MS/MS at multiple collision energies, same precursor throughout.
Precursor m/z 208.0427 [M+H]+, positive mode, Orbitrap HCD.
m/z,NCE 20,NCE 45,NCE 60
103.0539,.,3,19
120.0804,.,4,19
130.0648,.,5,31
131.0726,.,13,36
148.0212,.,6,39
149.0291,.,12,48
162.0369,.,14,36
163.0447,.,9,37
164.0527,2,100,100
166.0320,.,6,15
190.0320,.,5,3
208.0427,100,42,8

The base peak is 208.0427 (C10H10NO2S+) when the collision energy is low and 164.0527 (C9H10NS+) when it is high.
What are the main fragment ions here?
166.0320 C8H8NOS+, 164.0527 C9H10NS+, 163.0447 C9H9NS+, 162.0369 C9H8NS+, 149.0291 C8H7NS+, 148.0212 C8H6NS+
Best-fit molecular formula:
C10H9NO2S
Name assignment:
3,4-dimethylthieno[2,3-b]pyridine-2-carboxylic acid
Report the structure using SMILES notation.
Cc1ccnc2sc(C(=O)O)c(C)c12
